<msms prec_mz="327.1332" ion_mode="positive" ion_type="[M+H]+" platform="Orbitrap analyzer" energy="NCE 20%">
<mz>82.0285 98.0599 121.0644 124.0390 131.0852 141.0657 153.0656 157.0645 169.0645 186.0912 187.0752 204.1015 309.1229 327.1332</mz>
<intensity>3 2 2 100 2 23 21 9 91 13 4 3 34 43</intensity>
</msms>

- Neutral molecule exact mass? 326.1267
- Assign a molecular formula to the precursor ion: C18H19N2O4+
- Which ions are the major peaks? 309.1229 C18H17N2O3+; 187.0752 C12H11O2+; 186.0912 C12H12NO+; 169.0645 C12H9O+; 157.0645 C11H9O+; 153.0656 C7H9N2O2+; 141.0657 C6H9N2O2+; 124.0390 C6H6NO2+
- Empirical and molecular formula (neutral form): C18H18N2O4
- Proposed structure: Cc1noc(C)c1C(=O)N1CCC2(CC1)OC(=O)c1ccccc12
